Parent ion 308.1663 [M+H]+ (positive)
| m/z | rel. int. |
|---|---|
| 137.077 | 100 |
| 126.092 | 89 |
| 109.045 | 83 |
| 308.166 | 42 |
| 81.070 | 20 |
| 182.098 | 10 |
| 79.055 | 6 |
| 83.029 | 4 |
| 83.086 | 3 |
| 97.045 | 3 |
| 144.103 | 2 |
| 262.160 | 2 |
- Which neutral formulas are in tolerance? C10H22FN7OS (-0.1 ppm), C17H22FNO3 (+2.1 ppm), C17H25NO2S (-5.1 ppm); 21 CHNOPSFCl formulas within 10 ppm
- Molecular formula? C17H22FNO3
- Which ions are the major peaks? 182.098 C10H13FNO+; 137.077 C9H10F+; 126.092 C7H12NO+; 109.045 C7H6F+; 83.086 C6H11+; 81.070 C6H9+; 79.055 C6H7+
- Characteristic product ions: 109.045 = fluorobenzyl
- Annotated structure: CC(C)(C(=O)NC1CCC(C(=O)O)CC1)c1cccc(F)c1
- Name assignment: 4-[2-(3-fluorophenyl)-2-methylpropanamido]cyclohexane-1-carboxylic acid
- Which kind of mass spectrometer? Bruker timsTOF Pro 2
- Energy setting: stepped 20/40/60 eV
- Collision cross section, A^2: 171.0
